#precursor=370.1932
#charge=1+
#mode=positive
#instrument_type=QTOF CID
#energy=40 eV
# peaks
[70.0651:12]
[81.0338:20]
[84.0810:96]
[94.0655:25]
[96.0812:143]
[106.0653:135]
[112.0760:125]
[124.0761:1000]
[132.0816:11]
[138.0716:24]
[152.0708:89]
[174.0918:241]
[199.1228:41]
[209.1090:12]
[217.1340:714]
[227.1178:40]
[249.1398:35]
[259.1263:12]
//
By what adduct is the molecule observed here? [M+H]+
Composition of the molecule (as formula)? C21H24FN3O2
MS2 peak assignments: 217.1340 C13H17N2O+, 174.0918 C11H12NO+, 124.0761 C7H10NO+, 106.0653 C7H8N+, 96.0812 C6H10N+
Report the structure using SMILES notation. c1(NC(=O)C2CCN(CC(=O)Nc3cc(F)ccc3C)CC2)ccccc1
Exam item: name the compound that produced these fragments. 1-{[(5-fluoro-2-methylphenyl)carbamoyl]methyl}-N-phenylpiperidine-4-carboxamide
